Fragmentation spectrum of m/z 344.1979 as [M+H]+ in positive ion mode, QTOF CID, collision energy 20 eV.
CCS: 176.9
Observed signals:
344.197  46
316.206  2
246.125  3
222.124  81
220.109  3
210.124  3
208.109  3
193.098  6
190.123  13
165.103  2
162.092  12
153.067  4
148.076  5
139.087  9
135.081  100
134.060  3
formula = C19H25N3O3
groups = tertiary amine, furan, pyrimidine
smiles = N(Cc1ccc(C2CC2C)o1)(Cc1cc(=O)n(C)c(=O)n1C)C1CC1
